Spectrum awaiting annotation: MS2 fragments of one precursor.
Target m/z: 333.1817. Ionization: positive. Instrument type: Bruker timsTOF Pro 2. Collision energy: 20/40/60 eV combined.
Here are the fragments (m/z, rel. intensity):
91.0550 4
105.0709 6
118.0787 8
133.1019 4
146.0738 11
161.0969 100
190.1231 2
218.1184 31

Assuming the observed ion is [M+H]+, M is 333.1817 - 1.0073 = 332.1744 Da.
Within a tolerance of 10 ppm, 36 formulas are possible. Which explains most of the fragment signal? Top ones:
C11H24N8O2S +0.4 ppm, 100%
C18H24N2O4 +2.5 ppm, 100%
C16H21FN6O -5.0 ppm, 100%
Parsimony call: C18H24N2O4 (+2.5 ppm, RDBE 8) beats C11H24N8O2S, which covers the fragments equally but needs more heteroatom kinds.
The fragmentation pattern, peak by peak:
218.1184 C13H16NO2+, loss of C5H9NO2
161.0969 C11H13O+, loss of C7H12N2O3
146.0738 C10H10O+, loss of C8H15N2O3
133.1019 C10H13+, loss of C8H12N2O4
118.0787 C9H10+, loss of C9H15N2O4
Structure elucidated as CC1CC(NC(=O)CNC(=O)c2ccc(C(C)(C)C)cc2)C(=O)O1; its formula is C18H24N2O4.
